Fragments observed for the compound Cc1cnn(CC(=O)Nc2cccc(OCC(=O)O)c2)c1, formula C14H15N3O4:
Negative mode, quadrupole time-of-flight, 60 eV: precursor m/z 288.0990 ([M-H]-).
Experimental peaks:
large at m/z 108.0461.
medium at m/z 66.0350; 107.0376; 134.0244.
small at m/z 67.0191; 81.0457; 121.0388; 162.0668.
